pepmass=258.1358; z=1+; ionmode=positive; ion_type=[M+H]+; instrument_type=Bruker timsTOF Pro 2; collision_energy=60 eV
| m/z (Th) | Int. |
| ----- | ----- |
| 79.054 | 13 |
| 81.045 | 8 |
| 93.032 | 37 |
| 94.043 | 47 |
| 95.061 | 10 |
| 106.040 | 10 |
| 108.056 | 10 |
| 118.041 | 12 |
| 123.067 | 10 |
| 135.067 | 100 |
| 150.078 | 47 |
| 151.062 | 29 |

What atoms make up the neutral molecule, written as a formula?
C13H15N5O
Which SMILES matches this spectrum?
Cc1ncc(-c2noc(C3CC3C3CC3)n2)c(N)n1
